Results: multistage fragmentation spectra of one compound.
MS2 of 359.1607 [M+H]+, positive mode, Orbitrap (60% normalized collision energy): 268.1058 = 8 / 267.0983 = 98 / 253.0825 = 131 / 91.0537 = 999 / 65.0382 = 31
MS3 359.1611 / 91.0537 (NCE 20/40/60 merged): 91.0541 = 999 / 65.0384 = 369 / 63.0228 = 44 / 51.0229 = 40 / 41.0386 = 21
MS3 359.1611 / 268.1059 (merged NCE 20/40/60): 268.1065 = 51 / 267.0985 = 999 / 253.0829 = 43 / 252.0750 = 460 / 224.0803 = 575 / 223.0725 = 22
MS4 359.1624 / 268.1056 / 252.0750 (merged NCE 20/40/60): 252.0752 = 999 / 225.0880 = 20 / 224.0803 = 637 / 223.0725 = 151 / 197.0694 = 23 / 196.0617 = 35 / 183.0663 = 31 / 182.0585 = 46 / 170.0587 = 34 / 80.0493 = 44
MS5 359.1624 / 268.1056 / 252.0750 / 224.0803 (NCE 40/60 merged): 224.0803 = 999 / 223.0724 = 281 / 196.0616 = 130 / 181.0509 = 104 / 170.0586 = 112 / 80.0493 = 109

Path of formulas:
C20H19N6O+, minus C13H12N6O gives C7H7+
C20H19N6O+, minus C7H7 gives C13H12N6O+, minus CH4 gives C12H8N6O+, minus CO gives C11H8N6+
formula: C20H18N6O
smiles: COc1ccc(Nc2nc(NCc3ccccc3)c3nccnc3n2)cc1
name: {2-[(4-methoxyphenyl)amino]pteridin-4-yl}benzylamine
